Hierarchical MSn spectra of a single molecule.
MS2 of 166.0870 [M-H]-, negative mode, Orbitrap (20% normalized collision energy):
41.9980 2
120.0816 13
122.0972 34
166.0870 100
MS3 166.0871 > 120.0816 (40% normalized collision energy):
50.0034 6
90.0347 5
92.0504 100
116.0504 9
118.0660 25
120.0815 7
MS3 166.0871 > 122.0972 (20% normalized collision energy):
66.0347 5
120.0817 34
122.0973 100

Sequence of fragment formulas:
C9H12NO2- -(CH2O2)-> C8H10N-
C9H12NO2- -(CO2)-> C8H12N-
{"formula": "C9H13NO2", "smiles": "N#CC1CCCC(CC(=O)O)C1", "name": "2-(3-CYANOCYCLOHEXYL)ACETIC ACID"}
